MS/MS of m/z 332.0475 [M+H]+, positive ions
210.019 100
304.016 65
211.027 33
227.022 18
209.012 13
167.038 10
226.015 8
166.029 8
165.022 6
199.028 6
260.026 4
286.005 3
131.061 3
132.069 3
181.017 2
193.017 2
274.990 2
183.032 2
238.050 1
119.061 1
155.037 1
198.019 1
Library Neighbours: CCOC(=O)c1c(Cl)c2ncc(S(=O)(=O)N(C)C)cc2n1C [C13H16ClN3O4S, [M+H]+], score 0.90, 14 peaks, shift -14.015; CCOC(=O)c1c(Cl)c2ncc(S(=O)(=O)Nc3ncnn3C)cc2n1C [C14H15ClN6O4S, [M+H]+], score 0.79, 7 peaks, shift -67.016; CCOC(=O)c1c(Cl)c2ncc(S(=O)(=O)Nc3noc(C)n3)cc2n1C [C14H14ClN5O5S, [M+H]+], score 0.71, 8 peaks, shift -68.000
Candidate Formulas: C12H14ClN3O4S (+2.6 ppm), C17H11ClFNO3 (-2.8 ppm), C12H14ClF4NOS (-5.6 ppm), C16H6ClN7 (+8.8 ppm); 93 CHNOPSFCl formulas within 10 ppm
Formula: C12H14ClN3O4S
Rdbe: 7
Groups: ester, sulfonamide, pyridine, aryl chloride
Smiles: CCOC(=O)c1c(Cl)c2ncc(S(=O)(=O)NC)cc2n1C
Instrument: Bruker timsTOF Pro 2
Collision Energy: 40 eV
Ccs: 172.5
